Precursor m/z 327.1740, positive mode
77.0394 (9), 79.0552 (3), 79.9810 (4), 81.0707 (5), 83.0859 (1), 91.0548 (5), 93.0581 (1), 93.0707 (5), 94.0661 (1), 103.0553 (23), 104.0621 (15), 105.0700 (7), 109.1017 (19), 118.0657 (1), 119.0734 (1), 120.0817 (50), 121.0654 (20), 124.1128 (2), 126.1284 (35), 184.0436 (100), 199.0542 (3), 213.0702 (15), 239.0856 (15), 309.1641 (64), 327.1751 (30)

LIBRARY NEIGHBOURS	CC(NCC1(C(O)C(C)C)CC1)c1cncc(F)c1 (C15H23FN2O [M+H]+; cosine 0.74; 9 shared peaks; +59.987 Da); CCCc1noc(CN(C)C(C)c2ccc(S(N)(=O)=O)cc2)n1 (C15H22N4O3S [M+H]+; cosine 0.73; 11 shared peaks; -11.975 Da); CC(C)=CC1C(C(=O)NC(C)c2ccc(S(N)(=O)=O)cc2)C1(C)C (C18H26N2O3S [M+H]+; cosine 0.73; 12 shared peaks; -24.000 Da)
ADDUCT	[M+H]+
NEUTRAL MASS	326.1664
FORMULA	C16H26N2O3S
NEUTRAL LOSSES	H2O (water) to 309.1641
DIAGNOSTIC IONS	91.0548 = benzyl/tropylium; 77.0394 = phenyl
SMILES	CC(NCC1(C(O)C(C)C)CC1)c1ccc(S(N)(=O)=O)cc1
NAME	4-[1-({[1-(1-hydroxy-2-methylpropyl)cyclopropyl]methyl}amino)ethyl]benzene-1-sulfonamide
INSTRUMENT	Bruker timsTOF Pro 2
COLLISION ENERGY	stepped 20/40/60 eV
CCS	180.2
